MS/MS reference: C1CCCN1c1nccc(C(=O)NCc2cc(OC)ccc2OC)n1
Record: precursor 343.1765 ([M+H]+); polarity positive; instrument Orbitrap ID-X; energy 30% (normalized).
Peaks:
mz,intensity,formula
121.0647,92,C8H9O+
123.0803,97,C8H11O+
139.0752,55,C8H11O2+
149.0952,22,
150.1025,39,C8H12N3+
151.0753,999,C9H11O2+
152.0706,27,C8H10NO2+
343.1764,191,C18H23N4O3+
